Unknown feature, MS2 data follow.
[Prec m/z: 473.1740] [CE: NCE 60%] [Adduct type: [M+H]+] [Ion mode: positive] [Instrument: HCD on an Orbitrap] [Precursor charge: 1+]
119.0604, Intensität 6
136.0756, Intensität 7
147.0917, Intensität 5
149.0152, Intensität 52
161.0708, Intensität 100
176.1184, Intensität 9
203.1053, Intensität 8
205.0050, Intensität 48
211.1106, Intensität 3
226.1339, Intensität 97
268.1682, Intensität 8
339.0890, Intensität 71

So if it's [M+H]+, the molecule itself is 473.1740 - 1.0073 = 472.1667 Da.
156 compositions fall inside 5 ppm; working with C27H25ClN4O2 (+0.3 ppm; RDBE 17).
Top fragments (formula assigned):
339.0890 C19H16ClN2O2+, loss of C8H10N2
226.1339 C14H16N3+, loss of C13H10ClNO2
205.0050 C11H6ClO2+, loss of C16H20N4
176.1184 C10H14N3+, loss of C17H12ClNO2
149.0152 C9H6Cl+, loss of C18H20N4O2
This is MK2-IN-1 (C27H25ClN4O2): O=C(c1ccc(-c2ccc(Cl)cc2)o1)N(Cc1ccccn1)c1ccc(N2CCNCC2)cc1
Molecule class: Benzene and substituted derivatives / Anilides
